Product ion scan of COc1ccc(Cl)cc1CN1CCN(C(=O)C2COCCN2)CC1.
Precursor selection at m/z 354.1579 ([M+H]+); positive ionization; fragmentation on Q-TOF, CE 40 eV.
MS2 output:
M/Z:
86.0613 91.0554 125.0160 127.0319 155.0266 241.1109
Relative:
33 5 43 11 100 7
